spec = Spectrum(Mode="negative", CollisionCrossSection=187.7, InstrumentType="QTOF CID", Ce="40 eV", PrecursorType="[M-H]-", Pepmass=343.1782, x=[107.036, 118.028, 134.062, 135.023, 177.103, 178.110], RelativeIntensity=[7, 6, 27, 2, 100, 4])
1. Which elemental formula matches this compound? C18H24N4O3
2. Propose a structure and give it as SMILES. CC(C)c1noc(CCC(=O)N2CCN(c3ccccc3O)CC2)n1
